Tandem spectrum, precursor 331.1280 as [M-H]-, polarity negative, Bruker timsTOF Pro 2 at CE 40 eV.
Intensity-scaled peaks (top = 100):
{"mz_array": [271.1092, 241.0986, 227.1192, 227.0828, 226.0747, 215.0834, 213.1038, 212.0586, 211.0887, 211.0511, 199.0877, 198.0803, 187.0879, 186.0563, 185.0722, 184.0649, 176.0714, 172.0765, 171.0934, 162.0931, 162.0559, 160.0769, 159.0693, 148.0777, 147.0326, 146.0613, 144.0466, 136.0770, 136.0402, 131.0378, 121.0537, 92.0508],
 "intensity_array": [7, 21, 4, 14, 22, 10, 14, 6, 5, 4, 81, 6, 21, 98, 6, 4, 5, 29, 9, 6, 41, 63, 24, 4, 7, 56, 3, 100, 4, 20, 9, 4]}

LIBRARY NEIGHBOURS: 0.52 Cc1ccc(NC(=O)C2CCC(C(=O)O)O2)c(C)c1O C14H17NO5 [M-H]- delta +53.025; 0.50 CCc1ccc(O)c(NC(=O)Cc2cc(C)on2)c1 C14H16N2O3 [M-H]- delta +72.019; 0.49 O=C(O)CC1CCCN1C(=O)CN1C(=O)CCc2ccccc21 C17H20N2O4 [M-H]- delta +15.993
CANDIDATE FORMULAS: C15H19F3N2O3 (+1.5 ppm), C11H21N6O4P (-2.7 ppm), C8H16F4N8O2 (+6.1 ppm), C9H22ClFN6O4 (-6.7 ppm), C18H24N2S2 (-8.5 ppm); 60 CHNOPSFCl formulas within 10 ppm
FORMULA: C15H19F3N2O3
FRAGMENTS: 199.0877 C12H11N2O-; 186.0563 C11H8NO2-; 172.0765 C11H10NO-; 162.0559 C9H8NO2-; 160.0769 C10H10NO-; 159.0693 C10H9NO-; 146.0613 C9H8NO-; 136.0770 C8H10NO-
SMILES: CCc1ccc(O)c(NC(=O)C2COCCN2CC(F)(F)F)c1
